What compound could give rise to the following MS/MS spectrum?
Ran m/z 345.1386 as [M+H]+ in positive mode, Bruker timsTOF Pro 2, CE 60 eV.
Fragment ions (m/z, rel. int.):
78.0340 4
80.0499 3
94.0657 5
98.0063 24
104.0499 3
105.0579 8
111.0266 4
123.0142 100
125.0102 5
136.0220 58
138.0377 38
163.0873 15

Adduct [M+H]+ -> M = 345.1386 - 1.0073 = 344.1313 Da
At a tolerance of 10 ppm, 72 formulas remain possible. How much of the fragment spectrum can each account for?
C14H21FN4O3S -1.5 ppm, 100%
C17H20N4O2S +1.8 ppm, 100%
C15H25N2O3PS -3.0 ppm, 98%
C16H25ClN2O2S -3.5 ppm, 98%
C12H21ClN8S +4.3 ppm, 98%
Fragment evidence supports C17H20N4O2S and C14H21FN4O3S equally; accepted formula C17H20N4O2S at +1.8 ppm with RDBE 10.
Peak-by-peak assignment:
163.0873 C9H11N2O+, loss of C8H10N2OS
138.0377 C7H8NS+, loss of C10H13N3O2
136.0220 C7H6NS+, loss of C10H15N3O2
123.0142 C6H5NS+, loss of C11H16N3O2
105.0579 C7H7N+, loss of C10H14N3O2S
98.0063 C4H4NS+, loss of C13H17N3O2
78.0340 C5H4N+, loss of C12H17N3O2S
Structural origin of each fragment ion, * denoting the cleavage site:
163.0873 *c1cc(N2CCOCC2)ccn1
138.0377 *C(c1nccs1)C1CC1
136.0220 *C(c1nccs1)C1CC1
98.0063 *C(*)c1nccs1
Note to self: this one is O=C(NC(c1nccs1)C1CC1)c1cc(N2CCOCC2)ccn1, C17H20N4O2S.
